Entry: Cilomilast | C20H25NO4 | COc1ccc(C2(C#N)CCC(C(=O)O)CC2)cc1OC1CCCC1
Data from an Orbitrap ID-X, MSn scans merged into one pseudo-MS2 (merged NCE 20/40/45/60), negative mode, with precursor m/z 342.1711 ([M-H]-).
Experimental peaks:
m_z <- c(133.0658, 159.0325, 161.0607, 186.0557, 188.0839, 214.0868, 215.0945, 342.1692)
relInt <- c(5, 23, 6, 5, 11, 67, 11, 100)
